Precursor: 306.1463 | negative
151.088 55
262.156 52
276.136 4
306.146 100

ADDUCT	[M-H]-
CANDIDATE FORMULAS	C15H21N3O4 (+1.2 ppm), C10H22ClN7O2 (+4.0 ppm), C12H25N3O4S (-9.8 ppm); 22 CHNOPSFCl formulas within 10 ppm
FORMULA	C15H21N3O4
SMILES	CCCCn1nc(C(=O)N2CCC(C)(C(=O)O)C2)ccc1=O
INSTRUMENT	Bruker timsTOF Pro 2
COLLISION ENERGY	20/40 eV combined
CCS	179.1
